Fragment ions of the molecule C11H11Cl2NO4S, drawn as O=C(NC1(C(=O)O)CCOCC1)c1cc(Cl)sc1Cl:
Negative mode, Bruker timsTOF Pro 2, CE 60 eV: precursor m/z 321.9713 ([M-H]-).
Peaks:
over 30%: [80.9799 / 104.9796 / 114.9411 / 133.0115]
5 to 30%: [96.9717]
CCS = 179.0
